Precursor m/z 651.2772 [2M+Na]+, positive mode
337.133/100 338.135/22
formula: C15H20F2N2O3
precursor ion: C30H40F4N4NaO6+
instrument: Bruker timsTOF Pro 2
collision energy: 40 eV
ccs: 265.9
